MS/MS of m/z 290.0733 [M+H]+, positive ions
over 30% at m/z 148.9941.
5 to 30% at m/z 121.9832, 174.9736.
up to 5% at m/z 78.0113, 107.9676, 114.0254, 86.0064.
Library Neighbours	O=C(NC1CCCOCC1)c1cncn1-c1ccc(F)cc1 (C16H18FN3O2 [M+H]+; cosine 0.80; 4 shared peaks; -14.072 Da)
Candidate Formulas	C14H9F2N3O2 (-0.9 ppm), C11H16ClN3O2S (+2.9 ppm), C7H9F2N9S (-3.3 ppm), C12H11N5O2S (+9.3 ppm); 46 CHNOPSFCl formulas within 10 ppm
Formula	C11H16ClN3O2S
Fragments	174.9736 C5H4ClN2OS+; 148.9941 C4H6ClN2S+
Smiles	Cc1nsc(NC(=O)NC2(C)CCOCC2)c1Cl
Instrument	Bruker timsTOF Pro 2
Collision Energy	40 eV
